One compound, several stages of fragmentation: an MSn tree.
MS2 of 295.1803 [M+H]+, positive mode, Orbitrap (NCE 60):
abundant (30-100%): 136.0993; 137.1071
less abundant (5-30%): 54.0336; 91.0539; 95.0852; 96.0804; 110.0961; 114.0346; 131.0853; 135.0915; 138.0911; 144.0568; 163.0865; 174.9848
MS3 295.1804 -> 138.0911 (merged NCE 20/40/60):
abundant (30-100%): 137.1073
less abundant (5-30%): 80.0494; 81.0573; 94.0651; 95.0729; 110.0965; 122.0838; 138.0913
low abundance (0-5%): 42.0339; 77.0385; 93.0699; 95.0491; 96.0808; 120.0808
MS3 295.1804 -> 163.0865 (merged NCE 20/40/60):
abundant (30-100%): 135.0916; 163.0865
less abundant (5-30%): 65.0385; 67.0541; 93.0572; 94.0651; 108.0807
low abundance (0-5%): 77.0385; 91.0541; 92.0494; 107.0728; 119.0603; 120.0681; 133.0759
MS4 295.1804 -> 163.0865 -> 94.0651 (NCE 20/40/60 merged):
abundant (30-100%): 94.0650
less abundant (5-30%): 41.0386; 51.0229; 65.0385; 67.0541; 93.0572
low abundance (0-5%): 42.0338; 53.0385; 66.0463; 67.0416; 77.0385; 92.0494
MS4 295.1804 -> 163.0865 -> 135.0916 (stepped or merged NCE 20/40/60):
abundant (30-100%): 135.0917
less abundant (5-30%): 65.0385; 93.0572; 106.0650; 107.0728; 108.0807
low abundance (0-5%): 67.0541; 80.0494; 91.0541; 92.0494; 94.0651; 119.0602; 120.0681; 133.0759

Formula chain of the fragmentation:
C19H23N2O+ -(C10H12)-> C9H11N2O+ -(CO)-> C8H11N2+
Best-fit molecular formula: C19H22N2O. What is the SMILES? Cc1cc(C)c(NC(=O)C2CC2c2ccccc2C)c(C)n1. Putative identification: rac-(1R,2R)-2-(2-methylphenyl)-N-(2,4,6-trimethylpyridin-3-yl)cyclopropane-1-carboxamide.
